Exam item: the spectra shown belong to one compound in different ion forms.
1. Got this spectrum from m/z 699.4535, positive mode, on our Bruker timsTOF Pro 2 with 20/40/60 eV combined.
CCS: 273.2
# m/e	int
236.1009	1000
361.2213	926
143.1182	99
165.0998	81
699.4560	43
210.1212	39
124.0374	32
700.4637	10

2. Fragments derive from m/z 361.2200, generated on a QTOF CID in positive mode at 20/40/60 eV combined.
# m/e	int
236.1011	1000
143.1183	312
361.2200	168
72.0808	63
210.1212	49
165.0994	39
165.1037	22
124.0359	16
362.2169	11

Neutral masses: 338.2321 from 699.4535 as [2M+Na]+, 338.2308 from 361.2200 as [M+Na]+.
Q: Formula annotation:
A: C17H30N4O3
Q: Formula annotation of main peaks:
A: from the [M+Na]+ precursor, 236.1011 C9H15N3NaO3+, 210.1212 C8H17N3NaO2+, 165.0994 C7H14N2NaO+, 143.1183 C7H15N2O+, 72.0808 C4H10N+
Q: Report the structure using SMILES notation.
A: CC(C)NC(=O)CN(C)CC(=O)NC(=O)NCCC1=CCCCC1
